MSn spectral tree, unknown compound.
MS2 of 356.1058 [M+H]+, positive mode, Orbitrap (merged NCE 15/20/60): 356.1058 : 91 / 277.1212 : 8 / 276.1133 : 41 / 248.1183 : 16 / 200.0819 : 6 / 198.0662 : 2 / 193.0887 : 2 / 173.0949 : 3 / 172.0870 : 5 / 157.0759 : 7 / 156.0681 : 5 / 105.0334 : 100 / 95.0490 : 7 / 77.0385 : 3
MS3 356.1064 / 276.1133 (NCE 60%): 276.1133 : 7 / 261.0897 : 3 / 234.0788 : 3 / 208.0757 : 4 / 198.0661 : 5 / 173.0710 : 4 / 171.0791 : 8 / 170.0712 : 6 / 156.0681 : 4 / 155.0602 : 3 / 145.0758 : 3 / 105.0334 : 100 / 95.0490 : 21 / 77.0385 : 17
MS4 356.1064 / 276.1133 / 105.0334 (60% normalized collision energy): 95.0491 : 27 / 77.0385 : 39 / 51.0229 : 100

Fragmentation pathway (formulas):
C18H18N3O3S+, minus CH4O2S gives C17H14N3O+, minus C10H9N3 gives C7H5O+
{"formula": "C18H17N3O3S", "smiles": "O=C(Nc1cccc(-c2nccn2C)c1)c1ccc(S(C)(=O)=O)cc1"}
